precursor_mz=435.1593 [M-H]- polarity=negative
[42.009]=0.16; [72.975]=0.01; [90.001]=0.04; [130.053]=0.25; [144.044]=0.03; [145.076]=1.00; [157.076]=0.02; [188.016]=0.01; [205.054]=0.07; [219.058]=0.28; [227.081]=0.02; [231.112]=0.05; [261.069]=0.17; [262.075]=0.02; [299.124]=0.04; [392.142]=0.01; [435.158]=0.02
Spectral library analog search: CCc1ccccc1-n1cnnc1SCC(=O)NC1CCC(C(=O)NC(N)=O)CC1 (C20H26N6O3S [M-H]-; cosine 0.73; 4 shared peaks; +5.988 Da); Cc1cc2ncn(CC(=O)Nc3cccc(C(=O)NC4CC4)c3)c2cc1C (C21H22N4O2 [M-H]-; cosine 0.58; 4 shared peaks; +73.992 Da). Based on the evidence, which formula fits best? C22H24N6O2S. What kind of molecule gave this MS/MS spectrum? Organoheterocyclic compounds > Azoles > Tetrazoles. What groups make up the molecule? amide, methoxy, thioether, benzene ring, indole. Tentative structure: CCc1ccccc1-n1nnnc1SCC(=O)NCCc1c[nH]c2cc(OC)ccc12. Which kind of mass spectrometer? Orbitrap ID-X. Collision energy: merged NCE 15/20/60.
